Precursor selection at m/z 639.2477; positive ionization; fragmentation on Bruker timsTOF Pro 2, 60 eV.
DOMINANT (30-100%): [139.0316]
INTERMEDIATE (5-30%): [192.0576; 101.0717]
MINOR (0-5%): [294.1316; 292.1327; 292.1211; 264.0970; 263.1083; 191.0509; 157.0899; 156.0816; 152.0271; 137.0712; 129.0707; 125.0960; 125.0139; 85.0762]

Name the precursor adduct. [2M+H]+
Anyone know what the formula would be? C15H18ClN5O
What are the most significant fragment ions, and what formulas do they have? 292.1327 C14H19ClN5+, 139.0316 C8H8Cl+, 101.0717 C4H9N2O+, 85.0762 C4H9N2+
State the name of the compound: 4-({1-[(4-chloro-2-methylphenyl)methyl]-1H-1,2,3-triazol-4-yl}methyl)piperazin-2-one
Q: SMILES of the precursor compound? Cc1cc(Cl)ccc1Cn1cc(CN2CCNC(=O)C2)nn1
